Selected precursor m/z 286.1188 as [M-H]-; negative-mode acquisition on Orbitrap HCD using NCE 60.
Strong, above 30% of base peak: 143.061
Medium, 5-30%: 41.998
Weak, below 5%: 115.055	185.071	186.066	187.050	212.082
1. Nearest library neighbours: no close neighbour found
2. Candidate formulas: C12H21ClF3NO (-1.0 ppm), C10H17F4N3O2 (+1.3 ppm), C15H17N3O3 (-3.2 ppm); 12 CHNOPSFCl formulas within 5 ppm
3. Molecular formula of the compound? C15H17N3O3
4. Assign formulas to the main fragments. 212.082 C12H10N3O-, 186.066 C10H8N3O-, 143.061 C9H7N2-, 41.998 CNO-
5. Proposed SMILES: c1cc(-c2ccn[nH]2)ccc1C(=O)NCCCCC(=O)O
